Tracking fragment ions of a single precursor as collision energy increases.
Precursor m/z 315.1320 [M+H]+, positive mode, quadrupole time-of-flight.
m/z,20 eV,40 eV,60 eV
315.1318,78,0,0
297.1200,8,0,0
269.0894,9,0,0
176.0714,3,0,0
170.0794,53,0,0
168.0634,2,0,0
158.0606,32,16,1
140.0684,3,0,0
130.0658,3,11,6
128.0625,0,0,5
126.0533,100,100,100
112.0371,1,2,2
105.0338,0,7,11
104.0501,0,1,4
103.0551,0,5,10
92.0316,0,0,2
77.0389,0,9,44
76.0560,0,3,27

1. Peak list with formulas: 170.0794 C6H11F3NO+; 158.0606 C10H8NO+; 130.0658 C6H9FNO+; 126.0533 C4H7F3N+; 77.0389 C6H5+
2. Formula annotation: C15H17F3N2O2
3. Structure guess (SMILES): OCCCN(Cc1cc(-c2ccccc2)no1)CC(F)(F)F
